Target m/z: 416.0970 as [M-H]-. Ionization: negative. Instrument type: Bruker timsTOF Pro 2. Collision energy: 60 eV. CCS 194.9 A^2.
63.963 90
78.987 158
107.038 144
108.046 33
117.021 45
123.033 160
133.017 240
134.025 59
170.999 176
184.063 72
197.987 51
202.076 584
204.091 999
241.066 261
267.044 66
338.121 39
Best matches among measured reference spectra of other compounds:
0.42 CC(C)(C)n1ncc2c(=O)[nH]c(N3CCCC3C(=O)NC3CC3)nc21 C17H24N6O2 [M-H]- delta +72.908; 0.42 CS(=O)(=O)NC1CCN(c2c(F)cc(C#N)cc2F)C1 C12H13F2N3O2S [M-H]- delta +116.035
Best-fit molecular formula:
C16H23N3O6S2
Number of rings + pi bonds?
7
What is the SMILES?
c1c(S(=O)(=O)N2CCCC2)ccc(O)c1NC(=O)C1CCCN1S(C)(=O)=O
